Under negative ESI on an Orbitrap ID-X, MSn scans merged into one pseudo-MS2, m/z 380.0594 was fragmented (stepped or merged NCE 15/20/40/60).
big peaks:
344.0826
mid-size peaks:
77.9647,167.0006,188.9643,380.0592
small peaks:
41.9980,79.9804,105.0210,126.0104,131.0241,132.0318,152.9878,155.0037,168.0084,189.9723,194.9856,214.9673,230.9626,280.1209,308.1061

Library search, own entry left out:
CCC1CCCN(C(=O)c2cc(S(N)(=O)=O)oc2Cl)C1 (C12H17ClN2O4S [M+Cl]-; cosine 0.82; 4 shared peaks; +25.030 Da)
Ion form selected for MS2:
[M+Cl]-
Q: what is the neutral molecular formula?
C14H20ClN3O3S
Anything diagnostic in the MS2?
41.9980 = cyanate
To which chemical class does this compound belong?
Benzenesulfonamides
Proposed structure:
CC1CCCC(C)N1NC(=O)c1ccc(Cl)c(S(N)(=O)=O)c1
Identify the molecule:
clopamide
